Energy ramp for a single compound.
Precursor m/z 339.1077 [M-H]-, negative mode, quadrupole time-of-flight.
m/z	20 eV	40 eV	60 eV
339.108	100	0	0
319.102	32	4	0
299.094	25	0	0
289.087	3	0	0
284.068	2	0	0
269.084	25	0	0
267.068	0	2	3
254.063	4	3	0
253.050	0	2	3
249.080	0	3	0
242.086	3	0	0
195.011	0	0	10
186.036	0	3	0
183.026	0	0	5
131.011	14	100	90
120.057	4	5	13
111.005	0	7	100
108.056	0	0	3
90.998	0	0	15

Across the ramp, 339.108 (C15H14F3N4O2-) is the base peak at the low end and 111.005 (C6HF2-) at the high end.
Q: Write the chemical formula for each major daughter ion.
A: 319.102 C15H13F2N4O2-, 299.094 C15H12FN4O2-, 269.084 C14H10FN4O-, 131.011 C6H2F3-, 120.057 C6H6N3-, 111.005 C6HF2-, 90.998 C6F-
Q: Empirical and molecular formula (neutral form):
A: C15H15F3N4O2
Q: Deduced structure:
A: CN(CC1OCCC1c1ncn[nH]1)C(=O)c1ccc(F)c(F)c1F
Q: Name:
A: 2,3,4-trifluoro-N-methyl-N-{[(2S,3S)-3-(1H-1,2,4-triazol-5-yl)oxolan-2-yl]methyl}benzamide
